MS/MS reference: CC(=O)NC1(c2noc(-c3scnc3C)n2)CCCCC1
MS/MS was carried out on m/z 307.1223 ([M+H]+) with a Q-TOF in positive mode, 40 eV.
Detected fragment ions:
70.995: 4 / 79.054: 5 / 81.070: 12 / 98.006: 11 / 98.097: 33 / 125.017: 3 / 126.001: 100 / 168.023: 3 / 248.085: 8
